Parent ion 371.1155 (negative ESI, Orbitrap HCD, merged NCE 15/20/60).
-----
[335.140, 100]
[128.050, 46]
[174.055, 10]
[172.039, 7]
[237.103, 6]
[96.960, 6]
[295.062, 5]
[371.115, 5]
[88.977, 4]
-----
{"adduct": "[M+Cl]-", "formula": "C20H20N2O3", "neutral_losses": "ClH (hydrogen chloride) to 335.140", "smiles": "COC(=O)c1cn(CC(=O)Nc2cccc(C)c2C)c2ccccc12"}
